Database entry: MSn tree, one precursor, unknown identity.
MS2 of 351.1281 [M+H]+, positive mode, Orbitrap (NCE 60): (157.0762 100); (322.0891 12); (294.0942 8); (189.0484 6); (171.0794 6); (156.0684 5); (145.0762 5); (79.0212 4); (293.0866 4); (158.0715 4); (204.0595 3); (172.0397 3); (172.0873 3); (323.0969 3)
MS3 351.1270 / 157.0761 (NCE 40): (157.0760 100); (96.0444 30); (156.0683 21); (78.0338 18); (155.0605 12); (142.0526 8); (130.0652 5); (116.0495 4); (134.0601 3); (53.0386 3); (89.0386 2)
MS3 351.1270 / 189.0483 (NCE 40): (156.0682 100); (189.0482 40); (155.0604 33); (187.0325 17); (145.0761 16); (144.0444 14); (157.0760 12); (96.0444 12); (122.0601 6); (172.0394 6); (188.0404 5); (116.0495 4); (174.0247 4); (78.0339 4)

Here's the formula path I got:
C19H19N4OS+, minus C9H10N2O gives C10H9N2S+
Formula: C19H18N4OS
Class: Organoheterocyclic compounds / Imidazopyridines
Smiles: CCOc1ccc(Nc2nc(-c3c(C)nc4ccccn34)cs2)cc1
